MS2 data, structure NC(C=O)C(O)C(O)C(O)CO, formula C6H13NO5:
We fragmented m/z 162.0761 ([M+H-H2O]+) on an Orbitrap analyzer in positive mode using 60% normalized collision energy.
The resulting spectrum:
- 30-100%: 44.0496, 56.0495, 60.0444, 72.0444
- 5-30%: 41.0387, 42.0339, 43.0179, 45.0336, 53.0387, 55.0179, 57.0335, 58.0288, 61.0284, 68.0495, 69.0335, 70.0652, 84.0445, 85.0286, 96.0445, 97.0286
